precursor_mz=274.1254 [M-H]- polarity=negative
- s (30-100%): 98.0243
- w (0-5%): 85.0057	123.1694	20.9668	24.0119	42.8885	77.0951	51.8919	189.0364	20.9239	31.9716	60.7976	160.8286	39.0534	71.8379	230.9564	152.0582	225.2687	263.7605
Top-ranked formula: C13H19F2NO3
Calculated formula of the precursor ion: C13H18F2NO3-
Note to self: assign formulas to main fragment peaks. 189.0364 C8H7F2O3-
Candidate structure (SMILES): CC1C(C(=O)N2CCCC(CCC(=O)O)C2)C1(F)F
Best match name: rac-3-{1-[(1R,3S)-2,2-difluoro-3-methylcyclopropanecarbonyl]piperidin-3-yl}propanoic acid
Instrument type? Bruker timsTOF Pro 2
Collision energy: 60 eV
Collision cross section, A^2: 172.7
